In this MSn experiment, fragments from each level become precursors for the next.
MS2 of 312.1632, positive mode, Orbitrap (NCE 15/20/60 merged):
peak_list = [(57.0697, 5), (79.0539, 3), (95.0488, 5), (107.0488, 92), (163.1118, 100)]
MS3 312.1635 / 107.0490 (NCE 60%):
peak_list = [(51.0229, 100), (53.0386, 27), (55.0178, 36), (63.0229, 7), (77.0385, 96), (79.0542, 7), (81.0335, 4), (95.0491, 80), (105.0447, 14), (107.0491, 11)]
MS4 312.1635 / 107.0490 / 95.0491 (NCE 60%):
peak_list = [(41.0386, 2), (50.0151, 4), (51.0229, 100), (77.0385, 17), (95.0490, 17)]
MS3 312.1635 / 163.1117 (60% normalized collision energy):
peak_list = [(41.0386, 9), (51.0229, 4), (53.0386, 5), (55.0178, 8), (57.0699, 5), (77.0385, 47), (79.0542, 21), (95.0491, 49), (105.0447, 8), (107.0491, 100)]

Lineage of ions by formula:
C16H26NO3S+, minus C9H19NO2S gives C7H7O+, minus C gives C6H7O+
C16H26NO3S+, minus C5H11NO2S gives C11H15O+
ADDUCT: [M+H]+
FORMULA: C16H25NO3S
SMILES: C(CCC)Oc1ccc(CNC2(C)CCS(=O)(=O)C2)cc1
